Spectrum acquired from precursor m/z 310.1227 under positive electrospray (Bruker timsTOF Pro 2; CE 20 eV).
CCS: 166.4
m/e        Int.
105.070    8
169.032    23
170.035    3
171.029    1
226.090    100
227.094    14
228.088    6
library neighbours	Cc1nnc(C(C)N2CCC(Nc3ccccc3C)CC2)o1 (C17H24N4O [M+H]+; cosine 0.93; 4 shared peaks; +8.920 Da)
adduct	[M+H]+
formula	C14H19N3O3S
fragments	226.090 C11H16NO2S+, 169.032 C8H9O2S+, 105.070 C8H9+
groups	sulfonamide, benzene ring
smiles	Cc1ccc(S(=O)(=O)N(C)C(C)c2nc(C)no2)c(C)c1
name	N,2,4-trimethyl-N-[1-(3-methyl-1,2,4-oxadiazol-5-yl)ethyl]benzene-1-sulfonamide
